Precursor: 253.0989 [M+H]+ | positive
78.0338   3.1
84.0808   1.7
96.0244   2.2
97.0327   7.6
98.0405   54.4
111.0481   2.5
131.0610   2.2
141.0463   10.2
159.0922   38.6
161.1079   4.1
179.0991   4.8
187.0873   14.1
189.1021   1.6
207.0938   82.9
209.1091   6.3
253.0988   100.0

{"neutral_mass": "252.0910", "candidate_formulas": "C14H17ClO2 (-0.3 ppm), C12H13FN2O3 (+2.4 ppm), C20H12 (-9.0 ppm), C7H16N4O4S (+9.5 ppm); 20 CHNOPSFCl formulas within 10 ppm", "formula": "C12H13FN2O3", "fragments": "207.0938 C11H12FN2O+; 159.0922 C10H11N2+; 98.0405 C5H5FN+", "neutral_losses": "CH2O2 (formic acid (or H2O + CO)) to 207.0938", "rdbe": "7", "smiles": "O=C(NC1(C(=O)O)CCCC1)c1ccncc1F", "name": "1-(3-fluoropyridine-4-amido)cyclopentane-1-carboxylic acid", "instrument": "Bruker timsTOF Pro 2", "collision_energy": "stepped 20/40/60 eV", "ccs": "160.8"}
